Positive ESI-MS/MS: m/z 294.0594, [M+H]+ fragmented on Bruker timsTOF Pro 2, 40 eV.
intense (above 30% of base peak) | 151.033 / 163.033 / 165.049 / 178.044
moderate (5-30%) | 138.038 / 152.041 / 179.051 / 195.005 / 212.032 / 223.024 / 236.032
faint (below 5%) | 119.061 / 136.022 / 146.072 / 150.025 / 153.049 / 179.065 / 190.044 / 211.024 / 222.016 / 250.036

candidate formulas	C10H11N7S2 (+1.3 ppm), C6H11ClF3N5O3 (+6.4 ppm), C12H12ClN5S (+6.6 ppm), C10H8FN7OS (+8.9 ppm); 50 CHNOPSFCl formulas within 10 ppm
formula	C10H11N7S2
fragments	223.024 C9H9N3S2+, 179.051 C8H9N3S+, 178.044 C8H8N3S+, 165.049 C8H9N2S+, 163.033 C8H7N2S+
rdbe	9
smiles	n1nnc(CSc2nc(N)c3c(C)c(C)sc3n2)[nH]1
